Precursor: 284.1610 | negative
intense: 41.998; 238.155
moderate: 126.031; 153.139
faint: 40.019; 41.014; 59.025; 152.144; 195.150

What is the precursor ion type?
[M+HCOO]-
Based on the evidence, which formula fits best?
C12H21N3O2
Formula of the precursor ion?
C13H22N3O4-
Identify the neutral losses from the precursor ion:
CH2O2 (formic acid from the adduct) to 238.155
Ontology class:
Diazines / Pyrimidines and pyrimidine derivatives
Any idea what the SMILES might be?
c1c(NCCCCCCCC)[nH]c(=O)[nH]c1=O
Instrument:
Orbitrap ID-X, MSn scans merged into one pseudo-MS2
Energy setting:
NCE 15/20/40/60 merged
